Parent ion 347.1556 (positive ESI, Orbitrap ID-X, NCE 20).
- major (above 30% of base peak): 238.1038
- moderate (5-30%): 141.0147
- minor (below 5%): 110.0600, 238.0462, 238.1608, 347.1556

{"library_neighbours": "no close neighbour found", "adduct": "[M+H]+", "neutral_mass": "346.1493", "formula": "C19H20F2N2O2", "fragments": "238.1038 C13H14F2NO+; 141.0147 C7H3F2O+", "rdbe": "10", "smiles": "Cc1cccnc1OCC1CCN(C(=O)c2c(F)cccc2F)CC1"}
